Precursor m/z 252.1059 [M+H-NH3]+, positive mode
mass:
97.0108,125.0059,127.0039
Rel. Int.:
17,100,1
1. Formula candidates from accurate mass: C13H17F5 (+0.5 ppm), C13H20N2O2S (+2.3 ppm), C18H17FO (-4.4 ppm), C11H22FO4P (+4.5 ppm), C14H21O3P (+8.7 ppm); 18 CHNOPSFCl formulas within 10 ppm
2. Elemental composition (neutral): C13H20N2O2S
3. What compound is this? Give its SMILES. CCC(NC(=O)c1cscc1C)(C(N)=O)C(C)C
4. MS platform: Bruker timsTOF Pro 2
5. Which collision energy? 40 eV
6. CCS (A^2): 153.2
